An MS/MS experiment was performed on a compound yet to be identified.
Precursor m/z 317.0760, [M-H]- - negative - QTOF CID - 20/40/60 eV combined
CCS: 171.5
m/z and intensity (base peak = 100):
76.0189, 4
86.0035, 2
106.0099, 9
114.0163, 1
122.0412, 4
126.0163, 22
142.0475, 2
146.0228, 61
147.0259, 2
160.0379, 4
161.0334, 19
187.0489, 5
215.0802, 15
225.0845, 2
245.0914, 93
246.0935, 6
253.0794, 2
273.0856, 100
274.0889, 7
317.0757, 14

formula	C13H13F3N2O4
groups	carboxylic acid, amide, pyridine, trifluoromethyl
smiles	FC(F)(F)c1ccc(C(=O)NC2(C(=O)O)CCOCC2)nc1
